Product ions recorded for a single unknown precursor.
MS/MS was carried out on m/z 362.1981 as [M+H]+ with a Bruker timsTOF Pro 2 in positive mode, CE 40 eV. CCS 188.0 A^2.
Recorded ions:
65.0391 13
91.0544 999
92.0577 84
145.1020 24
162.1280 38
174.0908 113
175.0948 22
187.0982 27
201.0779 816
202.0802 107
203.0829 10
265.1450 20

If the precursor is [M+H]+, then M = 362.1981 - 1.0073 = 361.1908 Da.
43 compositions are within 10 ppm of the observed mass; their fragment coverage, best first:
C21H23N5O +1.6 ppm, 99%
C19H28N3O2P -3.0 ppm, 99%
C18H24FN5O2 -1.6 ppm, 98%
C18H27N5OS -7.8 ppm, 98%
C16H29FN3O3P -6.2 ppm, 95%
Equal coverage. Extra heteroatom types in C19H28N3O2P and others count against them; C21H23N5O stands (+1.6 ppm, RDBE 13).
Here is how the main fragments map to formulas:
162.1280 C11H16N+, loss of C10H8N4O
91.0544 C7H7+, loss of C14H17N5O; benzyl/tropylium
So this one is 1-[benzyl({2-methyl-[1,2,4]triazolo[1,5-c]quinazolin-5-yl})amino]-2-methylpropan-2-ol, C21H23N5O, with SMILES Cc1nc2c3ccccc3nc(N(Cc3ccccc3)CC(C)(C)O)n2n1.
